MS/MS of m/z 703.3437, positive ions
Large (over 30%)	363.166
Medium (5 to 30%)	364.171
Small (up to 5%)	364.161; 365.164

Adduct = [2M+Na]+
Neutral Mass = 340.1760
Formula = C16H20N8O
Fragments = 363.166 C16H20N8NaO+
Instrument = Bruker timsTOF Pro 2
Collision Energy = 20 eV
Ccs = 255.8
